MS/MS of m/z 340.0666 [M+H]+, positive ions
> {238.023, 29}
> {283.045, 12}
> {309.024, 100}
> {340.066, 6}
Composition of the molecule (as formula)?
C14H18BrN3O2
What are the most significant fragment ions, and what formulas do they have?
309.024 C13H14BrN2O2+; 283.045 C12H16BrN2O+; 238.023 C11H13BrN+
Detected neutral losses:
CH5N (methylamine) to 309.024
Identify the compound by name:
1-[2-(7-bromo-6-methyl-1,2,3,4-tetrahydroisoquinolin-2-yl)acetyl]-3-methylurea
Structure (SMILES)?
CNC(=O)NC(=O)CN1CCc2cc(C)c(Br)cc2C1
Instrument:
Bruker timsTOF Pro 2
Which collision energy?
20 eV
CCS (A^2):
173.6
